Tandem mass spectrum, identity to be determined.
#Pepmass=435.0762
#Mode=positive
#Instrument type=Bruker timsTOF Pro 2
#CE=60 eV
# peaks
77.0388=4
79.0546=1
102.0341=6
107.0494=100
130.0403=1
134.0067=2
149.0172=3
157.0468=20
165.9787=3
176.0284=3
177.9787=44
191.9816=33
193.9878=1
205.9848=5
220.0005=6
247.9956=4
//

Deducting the [M+H]+ adduct from the precursor gives 435.0762 - 1.0073 = 434.0689 Da.
Formula: C19H16F2N4O2S2, +1.5 ppm, RDBE 13 (one of 341 candidates at 10 ppm).
Diagnostic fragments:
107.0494 C7H7O+, loss of C12H10F2N4OS2; hydroxybenzyl
77.0388 C6H5+, loss of C13H12F2N4O2S2; phenyl
Candidate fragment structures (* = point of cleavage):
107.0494 *Cc1ccc(O*)cc1
77.0388 *c1ccc(*)cc1
Result: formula C19H16F2N4O2S2, SMILES n1nc(SCC(=O)N(C)Cc2ccc(OC(F)F)cc2)n2c1sc1ccccc12
